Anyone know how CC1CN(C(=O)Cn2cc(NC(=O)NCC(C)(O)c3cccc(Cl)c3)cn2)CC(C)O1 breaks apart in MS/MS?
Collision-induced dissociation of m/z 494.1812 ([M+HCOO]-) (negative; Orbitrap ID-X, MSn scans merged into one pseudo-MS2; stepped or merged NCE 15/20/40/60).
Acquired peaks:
41.9984 100
210.0327 34
448.1763 13
